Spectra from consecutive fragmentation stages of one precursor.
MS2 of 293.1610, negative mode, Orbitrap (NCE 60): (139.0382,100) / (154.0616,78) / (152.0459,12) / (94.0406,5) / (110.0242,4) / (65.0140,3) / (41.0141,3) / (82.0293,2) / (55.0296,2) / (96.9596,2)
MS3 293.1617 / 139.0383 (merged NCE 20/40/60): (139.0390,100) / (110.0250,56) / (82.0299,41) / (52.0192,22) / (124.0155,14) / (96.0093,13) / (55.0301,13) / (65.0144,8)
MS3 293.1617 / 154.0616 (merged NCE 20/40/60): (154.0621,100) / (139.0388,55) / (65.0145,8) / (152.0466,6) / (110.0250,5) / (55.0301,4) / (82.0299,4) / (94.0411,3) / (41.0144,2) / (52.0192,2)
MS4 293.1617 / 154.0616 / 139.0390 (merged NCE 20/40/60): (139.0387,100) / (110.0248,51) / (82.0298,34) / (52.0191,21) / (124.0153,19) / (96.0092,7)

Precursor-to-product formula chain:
C14H21N4O3-, minus C9H16NO gives C5H5N3O2-
C14H21N4O3-, minus C8H13NO gives C6H8N3O2-, minus CH3 gives C5H5N3O2-
adduct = [M-H]-
formula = C14H22N4O3
smiles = CC(C)C1(CNC(=O)Nc2cc(C(=O)OC)nn2C)CC1
